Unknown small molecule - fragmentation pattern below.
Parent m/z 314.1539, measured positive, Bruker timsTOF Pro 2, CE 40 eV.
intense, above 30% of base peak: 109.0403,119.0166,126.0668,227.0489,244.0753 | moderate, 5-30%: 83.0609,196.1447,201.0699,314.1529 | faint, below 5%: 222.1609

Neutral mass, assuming [M+H]+: 314.1539 - 1.0073 = 313.1466 Da.
33 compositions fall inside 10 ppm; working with C14H23N3O3S (+2.0 ppm; RDBE 5).
Going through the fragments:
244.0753 C9H14N3O3S+, loss of C5H10
227.0489 C9H11N2O3S+, loss of C5H13N
196.1447 C10H18N3O+, loss of C4H6O2S
126.0668 C5H8N3O+, loss of C9H16O2S
119.0166 C4H7O2S+, loss of C10H17N3O
109.0403 C5H5N2O+, loss of C9H19NO2S
83.0609 C4H7N2+, loss of C10H17NO3S
The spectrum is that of N-(2,2-dimethylpropyl)-1-(1,1-dioxo-1lambda6-thiolan-3-yl)-5-methyl-1H-pyrazole-4-carboxamide, C14H23N3O3S, SMILES C1CS(=O)(=O)CC1n1ncc(C(=O)NCC(C)(C)C)c1C.
